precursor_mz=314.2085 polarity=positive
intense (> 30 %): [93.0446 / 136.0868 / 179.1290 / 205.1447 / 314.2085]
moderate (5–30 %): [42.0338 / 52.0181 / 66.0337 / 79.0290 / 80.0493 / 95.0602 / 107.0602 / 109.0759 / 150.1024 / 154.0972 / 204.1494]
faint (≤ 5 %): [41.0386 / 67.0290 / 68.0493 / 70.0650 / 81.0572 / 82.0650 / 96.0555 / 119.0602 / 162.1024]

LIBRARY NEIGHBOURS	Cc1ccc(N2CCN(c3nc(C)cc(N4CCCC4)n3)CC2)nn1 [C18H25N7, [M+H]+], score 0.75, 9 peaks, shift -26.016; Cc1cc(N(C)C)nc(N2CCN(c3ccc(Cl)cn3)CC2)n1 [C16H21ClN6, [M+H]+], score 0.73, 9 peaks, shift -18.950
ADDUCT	[M+H]+
FORMULA	C16H23N7
FRAGMENTS	205.1447 C11H17N4+, 179.1290 C9H15N4+, 136.0868 C7H10N3+
SMILES	Cc1cc(N(C)C)nc(N2CCN(c3nccnc3C)CC2)n1
INSTRUMENT	Orbitrap ID-X, MSn scans merged into one pseudo-MS2
COLLISION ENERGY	NCE 20/40/45/60 merged
